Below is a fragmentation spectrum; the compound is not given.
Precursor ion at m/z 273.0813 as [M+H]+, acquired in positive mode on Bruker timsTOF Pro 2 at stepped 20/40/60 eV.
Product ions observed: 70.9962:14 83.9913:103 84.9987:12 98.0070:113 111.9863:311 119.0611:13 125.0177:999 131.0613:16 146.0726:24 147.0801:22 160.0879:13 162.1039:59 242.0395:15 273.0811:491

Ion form [M+H]+; neutral M computed as 273.0813 - 1.0073 = 272.0740.
Candidates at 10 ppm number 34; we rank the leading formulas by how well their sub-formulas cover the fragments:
C10H13FN4O2S -1.1 ppm, 100%
C11H17N2O2PS -3.0 ppm, 100%
C13H12N4OS +3.1 ppm, 100%
C12H17ClN2OS -3.6 ppm, 100%
C10H16N4OS2 -9.3 ppm, 99%
Fragment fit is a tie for C13H12N4OS and C10H13FN4O2S. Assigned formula C13H12N4OS (+3.1 ppm, RDBE 10).
Taking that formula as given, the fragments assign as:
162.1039 C9H12N3+, loss of C4HNOS
125.0177 C5H5N2S+, loss of C8H8N2O
111.9863 C4H2NOS+, loss of C9H11N3
83.9913 C3H2NS+, loss of C10H11N3O
Substructure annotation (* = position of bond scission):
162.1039 *N(C)c1nc2ccccc2n1C
111.9863 *C(=O)c1cscn1
83.9913 *c1cscn1
Conclusion: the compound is CN(C(=O)c1cscn1)c1nc2ccccc2n1C, formula C13H12N4OS.
Similar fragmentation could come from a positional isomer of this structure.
